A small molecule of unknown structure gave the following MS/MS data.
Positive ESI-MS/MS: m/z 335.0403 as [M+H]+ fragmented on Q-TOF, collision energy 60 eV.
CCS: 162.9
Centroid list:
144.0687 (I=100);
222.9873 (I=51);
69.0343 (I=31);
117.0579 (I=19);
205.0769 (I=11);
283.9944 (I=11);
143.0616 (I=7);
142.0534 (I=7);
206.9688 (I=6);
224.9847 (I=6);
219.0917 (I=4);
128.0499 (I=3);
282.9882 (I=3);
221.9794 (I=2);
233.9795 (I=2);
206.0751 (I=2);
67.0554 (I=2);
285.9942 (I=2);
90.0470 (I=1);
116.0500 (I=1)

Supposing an [M+H]+ ion, M works out to 335.0403 - 1.0073 = 334.0330 Da.
Allowing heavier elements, C15H15BrN2O2 fits at +4.0 ppm (RDBE 9).
With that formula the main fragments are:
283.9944 C14H9BrN2+, loss of CH7O2
222.9873 C9H8BrN2+, loss of C6H8O2
205.0769 C14H9N2+, loss of CH7BrO2
144.0687 C9H8N2+, loss of C6H8BrO2
143.0616 C9H7N2+, loss of C6H9BrO2
142.0534 C9H6N2+, loss of C6H10BrO2
69.0343 C4H5O+, loss of C11H11BrN2O
Putative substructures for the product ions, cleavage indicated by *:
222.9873 *Nc1ccc(Br)c2cccnc12
144.0687 *Nc1ccc(*)c2cccnc12
143.0616 *Nc1ccc(*)c2cccnc12
142.0534 *Nc1ccc(*)c2cccnc12
Pretty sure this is c12cccnc1c(NC(=O)CC1CCOC1)ccc2Br - formula checks out as C15H15BrN2O2.
